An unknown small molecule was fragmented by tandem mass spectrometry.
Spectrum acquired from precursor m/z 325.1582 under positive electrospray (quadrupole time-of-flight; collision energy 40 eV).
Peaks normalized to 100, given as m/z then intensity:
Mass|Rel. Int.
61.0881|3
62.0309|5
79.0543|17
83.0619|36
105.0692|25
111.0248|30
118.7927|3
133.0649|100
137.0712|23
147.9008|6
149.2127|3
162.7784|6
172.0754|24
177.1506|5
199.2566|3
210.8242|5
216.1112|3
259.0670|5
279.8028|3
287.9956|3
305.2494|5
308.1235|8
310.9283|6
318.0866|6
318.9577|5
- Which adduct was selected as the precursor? [M+H]+
- Anyone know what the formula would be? C16H24N2O3S
- Identify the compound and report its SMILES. c1ccc(O)c2c1C(NS(=O)(=O)N(C)C1CCCCC1)CC2
